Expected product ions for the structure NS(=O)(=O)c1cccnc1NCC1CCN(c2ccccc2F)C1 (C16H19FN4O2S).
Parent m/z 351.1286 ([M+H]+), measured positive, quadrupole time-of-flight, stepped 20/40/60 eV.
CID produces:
'78.0345' '5',
'93.0453' '7',
'122.0405' '11' = C7H5FN+,
'124.0561' '10' = C7H7FN+,
'157.0070' '6' = C5H5N2O2S+,
'176.0874' '21' = C11H11FN+,
'178.1029' '15' = C11H13FN+,
'351.1300' '100' = C16H20FN4O2S+
